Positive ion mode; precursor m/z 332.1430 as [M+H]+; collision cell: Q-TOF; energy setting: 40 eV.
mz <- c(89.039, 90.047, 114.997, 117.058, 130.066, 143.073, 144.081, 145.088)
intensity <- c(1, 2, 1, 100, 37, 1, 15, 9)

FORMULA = C17H21N3O2S
NAME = 1'-{[1-(butan-2-yl)-1H-imidazol-4-yl]sulfonyl}-1',2'-dihydrospiro[cyclopropane-1,3'-indole]
SMILES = CCC(C)n1cnc(S(=O)(=O)N2CC3(CC3)c3ccccc32)c1
